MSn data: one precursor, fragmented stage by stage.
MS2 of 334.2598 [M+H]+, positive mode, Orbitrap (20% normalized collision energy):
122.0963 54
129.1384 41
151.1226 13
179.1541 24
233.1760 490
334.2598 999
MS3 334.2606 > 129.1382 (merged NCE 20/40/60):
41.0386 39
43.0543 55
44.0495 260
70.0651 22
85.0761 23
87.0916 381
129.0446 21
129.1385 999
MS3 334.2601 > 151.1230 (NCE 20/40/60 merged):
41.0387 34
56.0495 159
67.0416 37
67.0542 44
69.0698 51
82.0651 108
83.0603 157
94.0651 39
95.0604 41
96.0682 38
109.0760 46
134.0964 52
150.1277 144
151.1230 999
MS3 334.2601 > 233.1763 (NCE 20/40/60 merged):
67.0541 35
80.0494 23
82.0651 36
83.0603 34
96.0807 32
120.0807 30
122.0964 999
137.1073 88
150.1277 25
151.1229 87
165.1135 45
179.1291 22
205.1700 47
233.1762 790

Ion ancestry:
C18H32N5O+ -(C11H15N3O)-> C7H17N2+
C18H32N5O+ -(C9H17N3O)-> C9H15N2+
C18H32N5O+ -(C5H11NO)-> C13H21N4+
Q: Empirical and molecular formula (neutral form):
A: C18H31N5O
Q: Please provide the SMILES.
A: c1c(CN2CCC(NC3CCOCC3)CC2)nnn1C1CCCC1
